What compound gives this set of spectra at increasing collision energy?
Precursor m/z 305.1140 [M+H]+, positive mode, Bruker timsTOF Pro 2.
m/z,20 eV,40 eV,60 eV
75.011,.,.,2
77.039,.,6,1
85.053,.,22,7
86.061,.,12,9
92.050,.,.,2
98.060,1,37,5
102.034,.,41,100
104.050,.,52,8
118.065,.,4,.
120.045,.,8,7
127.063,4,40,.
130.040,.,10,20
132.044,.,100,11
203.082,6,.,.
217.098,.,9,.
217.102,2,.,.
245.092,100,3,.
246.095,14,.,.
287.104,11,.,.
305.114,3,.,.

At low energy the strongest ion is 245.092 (C13H13N2O3+), but at high energy 102.034 (C7H4N+) outgrows it.
- What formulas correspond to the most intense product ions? 287.104 C15H15N2O4+, 245.092 C13H13N2O3+, 132.044 C8H6NO+, 127.063 C6H9NO2+, 104.050 C7H6N+, 102.034 C7H4N+, 98.060 C5H8NO+, 86.061 C4H8NO+
- Which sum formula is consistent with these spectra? C15H16N2O5
- Any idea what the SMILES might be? N#Cc1ccc(OCC(=O)N2CCOCC2CC(=O)O)cc1
